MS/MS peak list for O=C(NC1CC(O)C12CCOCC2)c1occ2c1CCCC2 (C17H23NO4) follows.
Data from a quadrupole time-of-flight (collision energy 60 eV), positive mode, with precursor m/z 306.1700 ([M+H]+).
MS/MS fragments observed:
LARGE (over 30%): 149.060 [C9H9O2+]
MEDIUM (5 to 30%): 77.040 [C6H5+] 91.055 [C7H7+] 93.070 [C7H9+]
SMALL (up to 5%): 79.055 [C6H7+] 103.055 [C8H7+] 121.029 [C7H5O2+]
